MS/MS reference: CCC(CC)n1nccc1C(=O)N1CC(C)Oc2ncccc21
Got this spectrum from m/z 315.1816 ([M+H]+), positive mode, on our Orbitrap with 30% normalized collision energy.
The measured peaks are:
                  mz    RelativeIntensity
             95.0240                   93
            111.0553                   13
            113.0345                   36
            151.0867                   12
            165.1023                  100
            183.1130                    6
            245.1037                    7
            315.1818                    7
